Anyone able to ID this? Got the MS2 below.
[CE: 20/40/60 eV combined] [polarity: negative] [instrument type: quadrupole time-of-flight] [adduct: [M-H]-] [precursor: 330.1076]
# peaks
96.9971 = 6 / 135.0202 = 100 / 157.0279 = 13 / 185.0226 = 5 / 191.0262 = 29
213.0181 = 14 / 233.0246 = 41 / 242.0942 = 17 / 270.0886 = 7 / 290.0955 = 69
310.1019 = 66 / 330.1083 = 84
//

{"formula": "C14H16F3N3O3", "rdbe": "7", "smiles": "CC(C)CN(CC(F)(F)F)C(=O)Cn1c(=O)oc2cccnc21"}
